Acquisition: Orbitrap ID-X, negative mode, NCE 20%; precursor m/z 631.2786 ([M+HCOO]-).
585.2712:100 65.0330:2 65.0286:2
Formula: C34H34N8O2
Precursor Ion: C35H35N8O4-
Class: Anilides
Smiles: c1cnc(Nc2cc(NC(=O)c3ccc(CN(CCN(C)C)C(=O)c4cccnc4)cc3)ccc2C)nc1-c1cccnc1
Name: PDGFRalpha kinase inhibitor 1
